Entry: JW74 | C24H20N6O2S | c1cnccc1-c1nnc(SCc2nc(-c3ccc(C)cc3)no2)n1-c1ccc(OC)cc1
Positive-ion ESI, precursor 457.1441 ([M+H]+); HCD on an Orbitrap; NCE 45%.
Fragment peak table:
strong (>30%): 105.0447 132.0556
medium (5-30%): 79.0416 [C5H5N+] 151.0212 165.0244 283.0653 [C14H11N4OS+] 297.0808 [C15H13N4OS+] 325.0756
